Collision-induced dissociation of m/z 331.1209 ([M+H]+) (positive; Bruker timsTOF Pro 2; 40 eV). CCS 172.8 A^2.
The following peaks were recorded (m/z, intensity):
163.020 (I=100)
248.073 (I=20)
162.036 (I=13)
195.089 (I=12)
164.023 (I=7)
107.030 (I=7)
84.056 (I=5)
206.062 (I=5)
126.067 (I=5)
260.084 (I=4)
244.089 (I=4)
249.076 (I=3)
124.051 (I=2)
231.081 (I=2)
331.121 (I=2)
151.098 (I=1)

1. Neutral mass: 330.1128
2. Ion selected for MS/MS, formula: C16H16FN4O3+
3. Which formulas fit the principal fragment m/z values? 248.073 C13H11FNO3+, 163.020 C9H4FO2+, 162.036 C9H5FNO+, 107.030 C7H4F+, 84.056 C3H6N3+
4. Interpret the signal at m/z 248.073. C13H11FNO3+
5. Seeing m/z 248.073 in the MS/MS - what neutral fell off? C3H5N3
6. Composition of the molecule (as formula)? C16H15FN4O3
7. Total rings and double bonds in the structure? 11
8. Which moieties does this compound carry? amide, benzene ring, morpholine, furan, aryl fluoride
9. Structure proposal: Cn1cnnc1C1CN(C(=O)c2cc3cc(F)ccc3o2)CCO1
10. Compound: 4-(5-fluoro-1-benzofuran-2-carbonyl)-2-(4-methyl-4H-1,2,4-triazol-3-yl)morpholine
